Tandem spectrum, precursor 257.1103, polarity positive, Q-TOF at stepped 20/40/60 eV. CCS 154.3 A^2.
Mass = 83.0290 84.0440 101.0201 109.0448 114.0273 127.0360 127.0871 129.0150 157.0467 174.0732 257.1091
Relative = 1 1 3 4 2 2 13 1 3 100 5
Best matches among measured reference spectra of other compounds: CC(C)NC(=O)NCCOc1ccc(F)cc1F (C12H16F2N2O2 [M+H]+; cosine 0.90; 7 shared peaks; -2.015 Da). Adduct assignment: [M+H]+. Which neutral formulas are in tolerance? C12H14F2N2O2 (+2.7 ppm), C10H19F2O3P (-3.8 ppm), C17H17Cl (+4.5 ppm), C15H13FN2O (+7.2 ppm); 17 CHNOPSFCl formulas within 10 ppm. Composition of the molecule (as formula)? C12H14F2N2O2. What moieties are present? urea, benzene ring, aryl fluoride. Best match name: 1-[2-(2,4-difluorophenoxy)ethyl]-3-(prop-2-en-1-yl)urea. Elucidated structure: C=CCNC(=O)NCCOc1ccc(F)cc1F.
